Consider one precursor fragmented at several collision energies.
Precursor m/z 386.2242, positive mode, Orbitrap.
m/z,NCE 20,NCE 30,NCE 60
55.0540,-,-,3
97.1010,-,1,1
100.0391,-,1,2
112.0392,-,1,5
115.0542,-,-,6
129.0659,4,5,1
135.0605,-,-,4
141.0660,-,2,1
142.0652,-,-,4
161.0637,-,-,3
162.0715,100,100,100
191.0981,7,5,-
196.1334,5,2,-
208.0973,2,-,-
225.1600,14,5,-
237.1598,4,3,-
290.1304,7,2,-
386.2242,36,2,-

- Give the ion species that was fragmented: [M+H]+
- Note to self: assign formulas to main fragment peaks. 225.1600 C12H21N2O2+; 162.0715 C10H9FN+
- Neutral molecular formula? C22H28FN3O2
- What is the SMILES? O=C(NC1CCCCCC1)C1CC(=O)N(CCc2c[nH]c3ccc(F)cc23)C1
